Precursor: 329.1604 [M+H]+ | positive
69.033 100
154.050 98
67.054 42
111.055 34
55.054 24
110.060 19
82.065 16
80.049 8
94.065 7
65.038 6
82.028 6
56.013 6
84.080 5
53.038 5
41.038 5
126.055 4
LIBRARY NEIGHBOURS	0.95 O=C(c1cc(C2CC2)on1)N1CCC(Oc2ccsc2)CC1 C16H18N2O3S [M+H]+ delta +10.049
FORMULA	C17H20N4O3
FRAGMENTS	111.055 C5H7N2O+; 110.060 C6H8NO+; 69.033 C4H5O+; 67.054 C5H7+; 55.054 C4H7+
GROUPS	amide; piperidine
SMILES	Cc1ccc(OC2CCN(C(=O)c3cc(C4CC4)on3)CC2)nn1
INSTRUMENT	Orbitrap ID-X
COLLISION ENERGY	NCE 60%
